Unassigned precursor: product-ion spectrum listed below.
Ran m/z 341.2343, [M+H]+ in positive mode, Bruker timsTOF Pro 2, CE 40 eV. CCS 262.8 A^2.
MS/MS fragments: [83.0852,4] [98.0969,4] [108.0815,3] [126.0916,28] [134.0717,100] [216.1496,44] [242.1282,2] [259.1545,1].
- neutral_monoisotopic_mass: 340.2263
- What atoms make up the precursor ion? C20H29N4O+
- Peak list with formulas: 216.1496 C13H18N3+, 134.0717 C7H8N3+, 126.0916 C7H12NO+
- m/z 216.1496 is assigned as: C13H18N3+
- Precursor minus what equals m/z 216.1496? C7H11NO
- Based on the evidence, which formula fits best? C20H28N4O
- Ring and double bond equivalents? 9
- Can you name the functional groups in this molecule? amide, secondary amine, benzene ring, piperidine, imidazole
- 2D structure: CC1CC(C(=O)Nc2nc3ccccc3n2C2CCCCC2)CCN1
